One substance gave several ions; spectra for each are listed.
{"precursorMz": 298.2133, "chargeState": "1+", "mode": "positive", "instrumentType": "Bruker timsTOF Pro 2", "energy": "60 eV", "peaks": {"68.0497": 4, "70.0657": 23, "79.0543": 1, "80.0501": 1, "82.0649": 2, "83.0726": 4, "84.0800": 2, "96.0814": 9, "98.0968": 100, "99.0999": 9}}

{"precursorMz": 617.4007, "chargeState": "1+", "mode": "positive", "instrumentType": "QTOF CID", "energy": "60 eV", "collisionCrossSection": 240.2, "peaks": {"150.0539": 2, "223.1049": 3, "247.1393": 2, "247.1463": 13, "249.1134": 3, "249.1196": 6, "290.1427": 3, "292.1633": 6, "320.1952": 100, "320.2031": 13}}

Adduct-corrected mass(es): 297.2060 from 298.2133 as [M+H]+, 297.2057 from 617.4007 as [2M+Na]+.
FORMULA	C15H27N3O3
FRAGMENTS	from the [2M+Na]+ precursor, 320.1952 C15H27N3NaO3+, 292.1633 C13H23N3NaO3+, 223.1049 C9H16N2NaO3+
SMILES	CNC(=O)CC1(O)CCCN(C(=O)CN(CC)C2CC2)C1
NAME	2-(1-{2-[cyclopropyl(ethyl)amino]acetyl}-3-hydroxypiperidin-3-yl)-N-methylacetamide
